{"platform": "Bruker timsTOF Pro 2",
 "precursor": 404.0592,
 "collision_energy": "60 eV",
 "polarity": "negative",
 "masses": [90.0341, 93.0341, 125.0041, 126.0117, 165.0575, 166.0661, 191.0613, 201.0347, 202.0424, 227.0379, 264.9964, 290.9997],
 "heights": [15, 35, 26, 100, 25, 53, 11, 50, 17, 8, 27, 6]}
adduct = [M-H]-
formula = C17H16ClN5O3S
rdbe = 12
smiles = Cn1ncnc1CNC(=O)c1ccc(S(=O)(=O)Nc2ccccc2Cl)cc1
